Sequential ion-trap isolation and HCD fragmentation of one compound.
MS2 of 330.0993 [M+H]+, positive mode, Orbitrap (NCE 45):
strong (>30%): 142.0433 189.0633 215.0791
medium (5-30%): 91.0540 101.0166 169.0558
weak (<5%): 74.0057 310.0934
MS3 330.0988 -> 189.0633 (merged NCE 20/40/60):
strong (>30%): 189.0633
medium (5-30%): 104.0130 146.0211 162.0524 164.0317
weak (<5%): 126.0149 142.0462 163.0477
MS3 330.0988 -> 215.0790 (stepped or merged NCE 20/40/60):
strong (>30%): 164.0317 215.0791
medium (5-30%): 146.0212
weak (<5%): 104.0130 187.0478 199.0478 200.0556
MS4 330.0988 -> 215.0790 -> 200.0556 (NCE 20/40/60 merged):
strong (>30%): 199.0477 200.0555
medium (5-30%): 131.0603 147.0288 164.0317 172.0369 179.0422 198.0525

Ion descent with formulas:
C13H15F3N5S+ -(C5H7N3S)-> C8H8F3N2+
C13H15F3N5S+ -(C3H5N3S)-> C10H10F3N2+ -(CH3)-> C9H7F3N2+
Q: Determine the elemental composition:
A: C13H14F3N5S
Q: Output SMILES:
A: Cc1nsc(N2CCN(c3ccc(C(F)(F)F)cn3)CC2)n1
